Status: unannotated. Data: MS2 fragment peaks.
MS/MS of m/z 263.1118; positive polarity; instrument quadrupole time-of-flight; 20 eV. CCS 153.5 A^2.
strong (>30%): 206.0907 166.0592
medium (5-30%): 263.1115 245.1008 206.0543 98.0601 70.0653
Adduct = [M+H]+
Neutral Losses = H2O (water) to 245.1008
Formula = C10H13F3N4O
Smiles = O=C(CNC1CC1)Nc1ccn(CC(F)(F)F)n1
